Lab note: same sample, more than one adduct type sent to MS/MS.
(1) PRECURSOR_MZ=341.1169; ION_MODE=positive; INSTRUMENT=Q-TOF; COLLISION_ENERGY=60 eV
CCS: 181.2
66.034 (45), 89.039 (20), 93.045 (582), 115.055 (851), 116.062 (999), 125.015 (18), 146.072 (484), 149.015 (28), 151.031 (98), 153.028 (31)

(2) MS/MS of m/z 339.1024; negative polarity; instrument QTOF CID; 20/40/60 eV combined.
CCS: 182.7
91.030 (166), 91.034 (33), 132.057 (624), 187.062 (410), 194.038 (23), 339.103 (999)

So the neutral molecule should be 340.1096 from 341.1169 as [M+H]+, 340.1097 from 339.1024 as [M-H]-.
Composition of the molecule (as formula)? C18H17ClN4O
Which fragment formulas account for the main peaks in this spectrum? from the [M+H]+ precursor, 151.031 C9H8Cl+, 146.072 C8H8N3+, 116.062 C9H8+, 115.055 C9H7+, 66.034 C4H4N+
Enter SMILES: O=C(NCCc1nnc2ccccn12)C1(c2ccc(Cl)cc2)CC1
Assigned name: 1-(4-chlorophenyl)-N-(2-{[1,2,4]triazolo[4,3-a]pyridin-3-yl}ethyl)cyclopropane-1-carboxamide
